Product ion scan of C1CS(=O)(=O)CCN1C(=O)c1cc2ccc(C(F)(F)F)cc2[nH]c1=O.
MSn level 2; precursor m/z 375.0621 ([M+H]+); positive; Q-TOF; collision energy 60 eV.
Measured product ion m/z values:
184.038 100;
164.031 26;
196.038 22;
240.027 19;
176.032 14;
157.027 10;
134.041 3;
169.027 3
